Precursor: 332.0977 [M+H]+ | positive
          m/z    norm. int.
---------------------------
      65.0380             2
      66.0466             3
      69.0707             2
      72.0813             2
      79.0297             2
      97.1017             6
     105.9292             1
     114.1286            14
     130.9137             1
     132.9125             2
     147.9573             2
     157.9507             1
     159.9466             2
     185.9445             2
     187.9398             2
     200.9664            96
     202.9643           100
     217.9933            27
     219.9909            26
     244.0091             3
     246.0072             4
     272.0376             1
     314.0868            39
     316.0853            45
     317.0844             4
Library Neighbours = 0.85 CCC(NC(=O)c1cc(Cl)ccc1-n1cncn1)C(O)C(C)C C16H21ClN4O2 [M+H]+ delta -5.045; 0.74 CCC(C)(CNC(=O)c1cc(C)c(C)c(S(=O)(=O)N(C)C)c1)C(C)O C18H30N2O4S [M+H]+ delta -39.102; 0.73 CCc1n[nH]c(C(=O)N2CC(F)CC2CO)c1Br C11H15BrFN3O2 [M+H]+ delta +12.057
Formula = C13H22BrN3O2
Fragments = 314.0868 C13H21BrN3O+, 217.9933 C6H9BrN3O+, 200.9664 C6H6BrN2O+
Rdbe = 4
Groups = amide, alcohol, pyrazole, aryl bromide
Smiles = C(=O)(NC(C(C)C)C(C)(C)O)c1[nH]nc(CC)c1Br
Name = 4-bromo-3-ethyl-N-[(3S)-2-hydroxy-2,4-dimethylpentan-3-yl]-1H-pyrazole-5-carboxamide
Instrument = Bruker timsTOF Pro 2
Collision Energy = 20/40/60 eV combined
Ccs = 167.1
